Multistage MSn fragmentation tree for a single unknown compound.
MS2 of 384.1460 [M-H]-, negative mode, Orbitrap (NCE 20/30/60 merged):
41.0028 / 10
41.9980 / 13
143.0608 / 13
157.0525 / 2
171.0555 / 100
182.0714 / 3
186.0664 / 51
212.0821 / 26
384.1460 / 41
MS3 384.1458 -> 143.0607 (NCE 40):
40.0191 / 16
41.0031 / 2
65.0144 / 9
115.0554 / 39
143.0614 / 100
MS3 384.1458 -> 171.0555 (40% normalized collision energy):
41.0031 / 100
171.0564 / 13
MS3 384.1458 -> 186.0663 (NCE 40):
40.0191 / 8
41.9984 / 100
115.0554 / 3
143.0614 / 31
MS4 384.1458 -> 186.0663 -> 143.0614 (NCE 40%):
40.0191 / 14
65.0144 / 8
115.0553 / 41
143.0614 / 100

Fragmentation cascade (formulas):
C22H18N5O2- -(C13H11N3O2)-> C9H7N2-
C22H18N5O2- -(C12H11N3O)-> C10H7N2O-
C22H18N5O2- -(C12H10N2O)-> C10H8N3O- -(CHNO)-> C9H7N2-
FORMULA	C22H19N5O2
SMILES	O=C(NCCn1nc(-c2ccccc2)ccc1=O)c1cc(-c2ccccc2)n[nH]1
